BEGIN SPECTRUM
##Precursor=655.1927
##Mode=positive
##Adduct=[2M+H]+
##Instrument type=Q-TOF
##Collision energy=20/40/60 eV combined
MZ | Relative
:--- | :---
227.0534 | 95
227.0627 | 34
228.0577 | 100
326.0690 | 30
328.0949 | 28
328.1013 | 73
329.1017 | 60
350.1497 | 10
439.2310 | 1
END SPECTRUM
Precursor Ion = C36H35N2O6S2+
Fragments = 328.1013 C18H18NO3S+, 227.0534 C14H11OS+
Formula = C18H17NO3S
Smiles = Cc1ccc(C(=O)N2CC(C(=O)O)C2)c(Sc2ccccc2)c1
